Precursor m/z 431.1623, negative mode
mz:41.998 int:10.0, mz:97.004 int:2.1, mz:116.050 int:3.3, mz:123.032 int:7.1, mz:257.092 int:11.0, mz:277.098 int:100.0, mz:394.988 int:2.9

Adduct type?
[M+HCOO]-
Which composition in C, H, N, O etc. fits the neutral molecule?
C21H23FN2O4
Identify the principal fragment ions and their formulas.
277.098 C17H13N2O2-; 257.092 C14H13N2O3-; 41.998 CNO-
Characteristic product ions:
41.998 = cyanate
Resolved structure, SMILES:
c1ccc(CC(NC(=O)OCc2ccccc2)C(=O)NC(C)C(=O)CF)cc1
Instrument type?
Orbitrap ID-X
Energy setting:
NCE 15/20/60 merged
